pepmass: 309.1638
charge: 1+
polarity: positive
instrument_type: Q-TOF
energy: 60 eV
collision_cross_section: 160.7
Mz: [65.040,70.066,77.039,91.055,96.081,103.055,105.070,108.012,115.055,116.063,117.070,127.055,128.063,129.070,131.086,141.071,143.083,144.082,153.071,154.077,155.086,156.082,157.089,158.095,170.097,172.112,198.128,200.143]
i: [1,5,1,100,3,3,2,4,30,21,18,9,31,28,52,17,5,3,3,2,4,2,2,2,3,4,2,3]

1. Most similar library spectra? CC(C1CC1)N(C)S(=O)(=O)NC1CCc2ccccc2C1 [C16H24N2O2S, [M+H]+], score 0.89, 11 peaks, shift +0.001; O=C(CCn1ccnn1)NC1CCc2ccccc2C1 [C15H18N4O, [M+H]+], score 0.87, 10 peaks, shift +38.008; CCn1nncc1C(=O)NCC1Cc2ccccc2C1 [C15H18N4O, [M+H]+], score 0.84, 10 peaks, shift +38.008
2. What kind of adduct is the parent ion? [M+H]+
3. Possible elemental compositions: C16H24N2O2S (+2.2 ppm), C13H22F2N2O4 (+5.7 ppm), C11H22F2N6S (-9.6 ppm); 27 CHNOPSFCl formulas within 10 ppm
4. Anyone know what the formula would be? C16H24N2O2S
5. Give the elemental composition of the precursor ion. C16H25N2O2S+
6. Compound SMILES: CN(C)S(=O)(=O)N1CCCC1C1CCCc2ccccc21
